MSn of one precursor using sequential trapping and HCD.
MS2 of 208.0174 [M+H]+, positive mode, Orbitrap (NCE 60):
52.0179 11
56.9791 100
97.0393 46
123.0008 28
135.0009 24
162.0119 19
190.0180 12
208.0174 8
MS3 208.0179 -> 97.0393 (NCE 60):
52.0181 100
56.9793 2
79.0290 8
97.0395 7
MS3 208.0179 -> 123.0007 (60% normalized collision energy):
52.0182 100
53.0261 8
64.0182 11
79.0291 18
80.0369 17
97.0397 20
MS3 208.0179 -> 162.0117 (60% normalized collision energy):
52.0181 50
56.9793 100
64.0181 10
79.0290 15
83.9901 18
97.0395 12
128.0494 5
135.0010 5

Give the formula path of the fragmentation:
C8H6N3O2S+ -(CH2O2)-> C7H4N3S+
- Assigned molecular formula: C8H5N3O2S
- What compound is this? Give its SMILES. O=C(O)c1csc(-c2cnccn2)n1
